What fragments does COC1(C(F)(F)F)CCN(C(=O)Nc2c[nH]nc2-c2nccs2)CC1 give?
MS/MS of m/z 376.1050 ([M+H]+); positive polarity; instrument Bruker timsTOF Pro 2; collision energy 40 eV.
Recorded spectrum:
137.0171 8
152.0682 4 C6H9F3N+
184.0945 5 C7H13F3NO+
193.0186 100
195.0143 5
CCS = 181.8
